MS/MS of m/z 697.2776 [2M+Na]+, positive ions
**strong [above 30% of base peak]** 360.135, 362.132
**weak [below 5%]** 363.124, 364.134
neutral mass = 337.1445
formula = C18H24ClNO3
instrument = Bruker timsTOF Pro 2
collision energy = 40 eV
ccs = 253.4
